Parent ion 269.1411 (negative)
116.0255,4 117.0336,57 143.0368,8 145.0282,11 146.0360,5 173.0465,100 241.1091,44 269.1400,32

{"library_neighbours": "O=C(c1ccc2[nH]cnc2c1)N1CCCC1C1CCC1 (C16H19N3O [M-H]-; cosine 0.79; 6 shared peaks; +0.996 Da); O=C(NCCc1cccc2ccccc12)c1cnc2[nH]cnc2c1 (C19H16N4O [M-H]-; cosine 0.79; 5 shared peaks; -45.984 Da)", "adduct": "[M-H]-", "candidate_formulas": "C15H18N4O (+1.2 ppm), C12H19FN4O2 (-3.1 ppm), C13H23N2O2P (-5.0 ppm), C10H18F4N4 (+6.0 ppm); 17 CHNOPSFCl formulas within 10 ppm", "formula": "C15H18N4O", "precursor_ion": "C15H17N4O-", "smiles": "O=C(c1cnc2[nH]cnc2c1)N1CCC1C1CCCC1", "name": "2-cyclopentyl-1-{3H-imidazo[4,5-b]pyridine-6-carbonyl}azetidine", "instrument": "Bruker timsTOF Pro 2", "collision_energy": "40 eV", "ccs": "170.0"}
